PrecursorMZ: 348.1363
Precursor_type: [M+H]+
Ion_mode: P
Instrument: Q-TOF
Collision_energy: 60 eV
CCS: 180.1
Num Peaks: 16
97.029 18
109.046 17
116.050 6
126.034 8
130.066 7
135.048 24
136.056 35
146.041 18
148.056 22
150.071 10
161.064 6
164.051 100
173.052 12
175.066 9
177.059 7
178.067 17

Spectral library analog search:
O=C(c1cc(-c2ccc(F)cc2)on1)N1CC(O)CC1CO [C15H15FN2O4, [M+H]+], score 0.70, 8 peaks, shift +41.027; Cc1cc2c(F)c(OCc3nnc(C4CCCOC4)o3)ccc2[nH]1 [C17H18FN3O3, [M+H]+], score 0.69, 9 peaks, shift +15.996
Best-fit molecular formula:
C17H18FN3O4
Give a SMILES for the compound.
O(C)C1(c2nnc(COc3ccc4[nH]c(C)cc4c3F)o2)CCOC1
